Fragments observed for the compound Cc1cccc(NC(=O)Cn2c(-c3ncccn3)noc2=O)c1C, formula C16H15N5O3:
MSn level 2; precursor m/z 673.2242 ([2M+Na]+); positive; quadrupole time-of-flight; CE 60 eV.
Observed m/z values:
205.0341:14 177.0412:100[C7H5N4O2+] 133.0512:22[C6H5N4+] 79.0293:11[C4H3N2+]
Collision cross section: 243.9
